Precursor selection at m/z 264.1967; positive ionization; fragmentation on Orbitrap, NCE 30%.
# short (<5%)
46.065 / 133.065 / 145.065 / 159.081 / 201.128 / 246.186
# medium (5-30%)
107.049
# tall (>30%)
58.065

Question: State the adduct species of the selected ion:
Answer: [M+H]+
Question: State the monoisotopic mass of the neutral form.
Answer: 263.1885
Question: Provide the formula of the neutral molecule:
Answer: C16H25NO2
Question: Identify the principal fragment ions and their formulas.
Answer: 133.065 C9H9O+; 107.049 C7H7O+; 58.065 C3H8N+
Question: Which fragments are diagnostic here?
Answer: 58.065 = dimethyliminium
Question: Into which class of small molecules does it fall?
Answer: Organooxygen compounds / Alcohols and polyols
Question: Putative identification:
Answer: Desvenlafaxine
Question: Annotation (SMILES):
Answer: CN(C)CC(c1ccc(O)cc1)C1(O)CCCCC1
